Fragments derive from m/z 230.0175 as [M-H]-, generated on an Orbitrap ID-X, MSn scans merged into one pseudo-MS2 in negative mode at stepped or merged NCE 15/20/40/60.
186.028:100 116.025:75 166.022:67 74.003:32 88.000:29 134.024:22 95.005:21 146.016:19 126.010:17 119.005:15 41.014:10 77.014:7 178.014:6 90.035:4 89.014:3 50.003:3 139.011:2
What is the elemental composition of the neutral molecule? C8H4F3N3O2. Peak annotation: 186.028 C7H3F3N3-, 166.022 C7H2F2N3-, 146.016 C7HFN3-, 116.025 C6H2N3-. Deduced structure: O=C(O)c1nnc2c(C(F)(F)F)cccn12.
